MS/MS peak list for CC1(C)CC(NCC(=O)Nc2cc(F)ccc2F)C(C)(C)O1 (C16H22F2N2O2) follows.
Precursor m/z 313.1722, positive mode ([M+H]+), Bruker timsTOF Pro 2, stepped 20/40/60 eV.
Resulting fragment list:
strong (>30%): 257.111 [C12H15F2N2O2+] 239.100 [C12H13F2N2O+] 142.047 [C7H6F2N+] 100.076 [C5H10NO+]
medium (5-30%): 313.173 [C16H23F2N2O2+] 295.162 [C16H21F2N2O+] 255.131 [C13H17F2N2O+] 211.105 [C11H13F2N2+] 187.069 [C8H9F2N2O+] 170.041 [C8H6F2NO+] 127.112 [C8H15O+] 109.102 [C8H13+] 95.029 [C6H4F+] 82.065 [C5H8N+] 72.081 [C4H10N+]
weak (<5%): 70.065 [C4H8N+]
CCS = 177.0
